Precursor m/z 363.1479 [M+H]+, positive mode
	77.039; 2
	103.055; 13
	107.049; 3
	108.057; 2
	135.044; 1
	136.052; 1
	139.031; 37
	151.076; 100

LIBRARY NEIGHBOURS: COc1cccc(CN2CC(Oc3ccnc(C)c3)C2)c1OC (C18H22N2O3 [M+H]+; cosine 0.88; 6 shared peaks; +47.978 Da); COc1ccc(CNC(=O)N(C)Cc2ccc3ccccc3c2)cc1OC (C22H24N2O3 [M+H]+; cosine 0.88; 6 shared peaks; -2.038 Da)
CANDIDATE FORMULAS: C19H23ClN2O3 (+2.5 ppm), C10H19FN10O2S (+2.5 ppm), C11H28FN4O2PS2 (+8.5 ppm), C10H16F2N10O3 (+8.7 ppm); 99 CHNOPSFCl formulas within 10 ppm
FORMULA: C19H23ClN2O3
FRAGMENTS: 151.076 C9H11O2+, 139.031 C8H8Cl+, 103.055 C8H7+
RDBE: 9
SMILES: COc1ccc(CNC(=O)CNC(C)c2ccccc2Cl)cc1OC
NAME: 2-{[1-(2-chlorophenyl)ethyl]amino}-N-[(3,4-dimethoxyphenyl)methyl]acetamide
INSTRUMENT: Bruker timsTOF Pro 2
COLLISION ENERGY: 40 eV
CCS: 187.5
